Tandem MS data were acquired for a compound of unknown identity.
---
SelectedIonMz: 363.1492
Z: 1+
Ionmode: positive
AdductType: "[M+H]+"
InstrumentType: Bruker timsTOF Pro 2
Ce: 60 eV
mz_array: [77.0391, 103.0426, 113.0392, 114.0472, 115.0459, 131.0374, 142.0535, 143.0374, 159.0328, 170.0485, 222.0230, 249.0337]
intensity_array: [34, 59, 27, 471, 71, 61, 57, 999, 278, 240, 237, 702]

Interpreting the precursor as [M+H]+ gives M = 363.1492 - 1.0073, i.e. 362.1419 Da.
92 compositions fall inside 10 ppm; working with C17H22N4O3S (+1.8 ppm; RDBE 9).
Interpreting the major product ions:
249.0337 C11H9N2O3S+, loss of C6H14N2
170.0485 C10H6N2O+, loss of C7H17N2O2S
77.0391 C6H5+, loss of C11H18N4O3S; phenyl
Matched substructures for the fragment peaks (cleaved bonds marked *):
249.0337 *C(=O)c1cnn(-c2ccccc2S(C)(=O)=O)c1
170.0485 *C(=O)c1cnn(-c2ccccc2*)c1
77.0391 *c1ccccc1*
Taken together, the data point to CNC1CCCN(C(=O)c2cnn(-c3ccccc3S(C)(=O)=O)c2)C1 (C17H22N4O3S).
